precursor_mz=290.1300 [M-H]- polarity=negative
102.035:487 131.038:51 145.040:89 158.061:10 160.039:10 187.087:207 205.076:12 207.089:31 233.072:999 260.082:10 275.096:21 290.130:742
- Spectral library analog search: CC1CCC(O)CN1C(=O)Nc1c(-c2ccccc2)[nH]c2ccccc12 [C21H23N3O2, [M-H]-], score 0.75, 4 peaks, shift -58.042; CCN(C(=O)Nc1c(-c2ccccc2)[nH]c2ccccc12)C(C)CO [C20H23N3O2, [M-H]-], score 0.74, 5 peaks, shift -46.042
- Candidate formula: C18H17N3O
- Structure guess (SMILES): N#Cc1ccccc1CNc1ccccc1C(=O)NC1CC1
- Instrument: Bruker timsTOF Pro 2
- Which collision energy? 20 eV
- Collision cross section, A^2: 173.4
